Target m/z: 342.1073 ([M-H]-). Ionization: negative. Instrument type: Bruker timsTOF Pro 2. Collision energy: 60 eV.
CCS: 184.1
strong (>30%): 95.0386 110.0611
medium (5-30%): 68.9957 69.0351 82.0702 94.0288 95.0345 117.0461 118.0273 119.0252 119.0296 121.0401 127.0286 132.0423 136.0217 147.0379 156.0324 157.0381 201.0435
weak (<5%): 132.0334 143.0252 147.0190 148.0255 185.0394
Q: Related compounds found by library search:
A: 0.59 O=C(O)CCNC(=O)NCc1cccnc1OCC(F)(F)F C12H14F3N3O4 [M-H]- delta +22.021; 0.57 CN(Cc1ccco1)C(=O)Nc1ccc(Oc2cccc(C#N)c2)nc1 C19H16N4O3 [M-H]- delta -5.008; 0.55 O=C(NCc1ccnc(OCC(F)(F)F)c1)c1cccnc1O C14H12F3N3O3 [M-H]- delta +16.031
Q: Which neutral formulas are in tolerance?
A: C15H16F3N3O3 (+0.6 ppm), C13H21N5O2S2 (+2.7 ppm), C14H21ClF3NO3 (-4.7 ppm), C10H17N9O3S (-8.5 ppm); 72 CHNOPSFCl formulas within 10 ppm
Q: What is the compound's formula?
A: C15H16F3N3O3
Q: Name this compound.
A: 2-ethyl-4-methyl-N-{[2-(2,2,2-trifluoroethoxy)pyridin-3-yl]methyl}-1,3-oxazole-5-carboxamide
Q: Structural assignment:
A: CCc1nc(C)c(C(=O)NCc2cccnc2OCC(F)(F)F)o1
